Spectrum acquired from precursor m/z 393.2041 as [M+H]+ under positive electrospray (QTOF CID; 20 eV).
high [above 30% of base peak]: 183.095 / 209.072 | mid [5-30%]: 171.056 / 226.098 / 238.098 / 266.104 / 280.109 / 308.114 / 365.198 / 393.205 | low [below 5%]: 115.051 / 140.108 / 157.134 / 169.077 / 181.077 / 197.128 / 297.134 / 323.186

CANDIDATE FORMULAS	C21H24N6O2 (+1.9 ppm), C13H25F5N6O2 (+2.3 ppm), C18H25F5N4 (-7.9 ppm); 85 CHNOPSFCl formulas within 10 ppm
FORMULA	C21H24N6O2
FRAGMENTS	308.114 C16H14N5O2+, 266.104 C14H12N5O+, 140.108 C8H14NO+
SMILES	Cc1c(C(=O)NCCC(=O)NC2CCCC2)nnn1-c1cccc2ncccc12
